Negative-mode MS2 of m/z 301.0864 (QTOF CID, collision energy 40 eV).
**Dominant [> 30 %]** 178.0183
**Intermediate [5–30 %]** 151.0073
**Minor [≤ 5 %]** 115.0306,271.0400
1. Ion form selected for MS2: [M-H]-
2. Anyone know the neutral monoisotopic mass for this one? 302.0934
3. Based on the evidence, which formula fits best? C15H15ClN4O
4. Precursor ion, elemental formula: C15H14ClN4O-
5. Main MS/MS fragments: 178.0183 C8H5ClN3-
6. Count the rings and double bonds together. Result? 10
7. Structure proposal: Cc1noc(C)c1C(C)Nc1cnc2cc(Cl)ccc2n1
8. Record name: 6-chloro-N-[1-(3,5-dimethyl-1,2-oxazol-4-yl)ethyl]quinoxalin-2-amine
